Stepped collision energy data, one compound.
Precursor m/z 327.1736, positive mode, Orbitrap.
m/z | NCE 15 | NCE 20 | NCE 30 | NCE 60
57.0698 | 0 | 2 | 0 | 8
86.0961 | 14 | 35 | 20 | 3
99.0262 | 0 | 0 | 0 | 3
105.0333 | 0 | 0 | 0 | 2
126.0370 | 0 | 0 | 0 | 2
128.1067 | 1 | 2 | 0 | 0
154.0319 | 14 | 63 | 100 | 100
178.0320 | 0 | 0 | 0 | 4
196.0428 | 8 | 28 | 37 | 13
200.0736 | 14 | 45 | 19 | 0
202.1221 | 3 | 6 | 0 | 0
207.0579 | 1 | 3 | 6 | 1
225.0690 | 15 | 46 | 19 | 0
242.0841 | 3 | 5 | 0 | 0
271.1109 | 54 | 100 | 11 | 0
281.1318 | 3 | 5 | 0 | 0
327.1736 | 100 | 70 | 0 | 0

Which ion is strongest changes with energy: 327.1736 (C16H27N2O3S+) at the low end, 154.0319 (C7H8NOS+) at the high end.
adduct: [M+H]+
fragments: 271.1109 C12H19N2O3S+; 225.0690 C10H13N2O2S+; 200.0736 C9H14NO2S+; 196.0428 C9H10NO2S+; 154.0319 C7H8NOS+; 86.0961 C5H12N+
formula: C16H26N2O3S
smiles: CCOC(=O)c1cc(CC)sc1NC(=O)CCNC(C)(C)C
name: ethyl 2-[(N-tert-butyl-beta-alanyl)amino]-5-ethylthiophene-3-carboxylate
